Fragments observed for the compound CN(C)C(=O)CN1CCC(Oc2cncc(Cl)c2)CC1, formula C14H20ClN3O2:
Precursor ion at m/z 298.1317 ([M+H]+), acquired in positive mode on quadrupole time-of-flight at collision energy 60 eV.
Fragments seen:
# ABUNDANT, over 30%
167.0137, 130.0059, 111.9954, 96.0815, 82.0660
# LESS ABUNDANT, 5 to 30%
182.0373, 146.0609, 142.0060, 126.0110, 114.0109, 104.0500, 76.0190
CCS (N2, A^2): 176.9
